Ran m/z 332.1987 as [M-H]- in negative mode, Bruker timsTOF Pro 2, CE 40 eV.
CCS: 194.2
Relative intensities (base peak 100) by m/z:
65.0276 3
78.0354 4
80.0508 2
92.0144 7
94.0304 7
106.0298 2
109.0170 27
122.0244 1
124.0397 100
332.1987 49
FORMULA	C18H27N3O3
GROUPS	ester; amide; methoxy; tertiary amine; piperidine
SMILES	COC(=O)c1ccc(C(=O)NC2CCN(C3CCCCC3)CC2)[nH]1
